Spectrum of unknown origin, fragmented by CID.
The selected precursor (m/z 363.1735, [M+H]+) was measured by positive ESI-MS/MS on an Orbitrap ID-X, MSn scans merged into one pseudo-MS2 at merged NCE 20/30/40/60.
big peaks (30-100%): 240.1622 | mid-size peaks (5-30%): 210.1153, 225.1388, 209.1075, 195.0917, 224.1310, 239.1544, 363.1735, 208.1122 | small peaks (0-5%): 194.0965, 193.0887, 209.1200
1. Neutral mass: 362.1664
2. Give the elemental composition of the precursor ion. C19H27N2O3S+
3. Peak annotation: 239.1544 C16H19N2+; 225.1388 C15H17N2+; 208.1122 C15H14N+
4. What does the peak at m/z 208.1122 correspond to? C15H14N+
5. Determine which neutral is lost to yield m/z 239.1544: C3H8O3S
6. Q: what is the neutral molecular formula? C19H26N2O3S
7. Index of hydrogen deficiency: 8
8. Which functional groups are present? aniline nitrogen, sulfonic acid, benzene ring
9. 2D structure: O=S(=O)(O)CCCNc1c(C)cc(-c2cc(C)c(N)c(C)c2)cc1C
10. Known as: TMB-PS
